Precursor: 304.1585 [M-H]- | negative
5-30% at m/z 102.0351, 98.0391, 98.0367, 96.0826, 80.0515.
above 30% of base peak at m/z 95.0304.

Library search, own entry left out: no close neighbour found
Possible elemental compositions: C15H20FN5O (+1.9 ppm), C9H22F3N5O3 (-5.6 ppm), C18H19N5 (+5.7 ppm), C14H24FNO5 (+6.3 ppm); 16 CHNOPSFCl formulas within 10 ppm
State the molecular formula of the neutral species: C15H20FN5O
Ion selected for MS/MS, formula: C15H19FN5O-
Which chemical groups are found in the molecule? amide, benzene ring, aryl fluoride
Output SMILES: CC(C)(C)CC(NC(=O)Cn1cnnn1)c1ccc(F)cc1
Instrument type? Bruker timsTOF Pro 2
Energy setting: 60 eV
Collision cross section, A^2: 174.0
